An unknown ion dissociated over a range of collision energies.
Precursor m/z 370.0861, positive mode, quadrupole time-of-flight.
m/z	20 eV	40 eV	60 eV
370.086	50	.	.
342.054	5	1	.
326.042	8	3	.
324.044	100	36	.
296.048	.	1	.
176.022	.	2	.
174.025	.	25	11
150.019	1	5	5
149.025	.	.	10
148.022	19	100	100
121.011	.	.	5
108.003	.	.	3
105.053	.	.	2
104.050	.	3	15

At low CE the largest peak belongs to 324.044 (C16H10N3O3S+); by high CE, 148.022 (C8H6NS+) is largest.
Which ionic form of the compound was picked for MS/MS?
[M+H]+
What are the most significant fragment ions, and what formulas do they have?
324.044 C16H10N3O3S+; 148.022 C8H6NS+
Elemental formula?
C18H15N3O4S
What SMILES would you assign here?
CCOC(=O)c1c(C)oc2ncn(Cc3nc4ccccc4s3)c(=O)c12
